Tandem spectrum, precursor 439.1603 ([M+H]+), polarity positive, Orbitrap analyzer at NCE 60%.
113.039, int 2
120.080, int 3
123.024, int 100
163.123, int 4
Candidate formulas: C23H23FN4O2S (+1.0 ppm), C13H32FN4O5PS2 (-1.3 ppm), C18H18F4N8O (-2.2 ppm), C18H18N10O4 (+4.0 ppm), C15H28F2O12 (-4.2 ppm); 125 CHNOPSFCl formulas within 5 ppm. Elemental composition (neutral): C23H23FN4O2S. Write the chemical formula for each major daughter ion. 163.123 C10H15N2+, 123.024 C7H4FO+. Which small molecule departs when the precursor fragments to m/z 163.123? C13H9FN2O2S. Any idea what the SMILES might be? c1(N2CCN(C(=O)CCc3csc(NC(=O)c4ccc(F)cc4)n3)CC2)ccccc1.
